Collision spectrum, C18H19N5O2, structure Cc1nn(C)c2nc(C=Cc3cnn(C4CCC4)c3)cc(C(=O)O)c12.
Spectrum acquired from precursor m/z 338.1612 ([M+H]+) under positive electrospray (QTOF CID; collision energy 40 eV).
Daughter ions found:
big peaks (> 30 %): 310.130 [C16H16N5O2+],284.115 [C14H14N5O2+] | mid-size peaks (5–30 %): 338.162 [C18H20N5O2+],238.110 [C13H12N5+],264.125 [C15H14N5+],239.097,266.141 [C15H16N5+],266.104 [C14H12N5O+],223.097 [C13H11N4+],267.091,265.115,250.110 [C14H12N5+]
